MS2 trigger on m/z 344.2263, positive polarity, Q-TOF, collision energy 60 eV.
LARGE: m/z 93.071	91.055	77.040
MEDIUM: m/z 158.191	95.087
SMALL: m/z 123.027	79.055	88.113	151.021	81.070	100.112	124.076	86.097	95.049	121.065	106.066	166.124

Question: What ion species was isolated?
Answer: [M+H]+
Question: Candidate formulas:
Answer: C13H28F3N5O2 (-1.4 ppm), C18H33NO3S (+2.6 ppm), C13H31F2N5OS (-7.9 ppm), C15H29N5O4 (-8.5 ppm), C18H30FNO4 (+9.1 ppm); 16 CHNOPSFCl formulas within 10 ppm
Question: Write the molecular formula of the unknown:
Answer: C18H33NO3S
Question: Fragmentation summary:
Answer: 93.071 C7H9+, 91.055 C7H7+, 77.040 C6H5+
Question: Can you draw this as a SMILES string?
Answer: CC(C)(C)CN(CC(C)(C)C)C(=O)C1CC12CCS(=O)(=O)CC2
